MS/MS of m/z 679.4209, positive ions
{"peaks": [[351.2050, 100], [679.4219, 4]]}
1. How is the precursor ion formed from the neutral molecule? [2M+Na]+
2. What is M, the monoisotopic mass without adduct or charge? 328.2151
3. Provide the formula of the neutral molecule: C20H28N2O2
4. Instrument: Bruker timsTOF Pro 2
5. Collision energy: stepped 20/40/60 eV
6. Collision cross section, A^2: 270.7
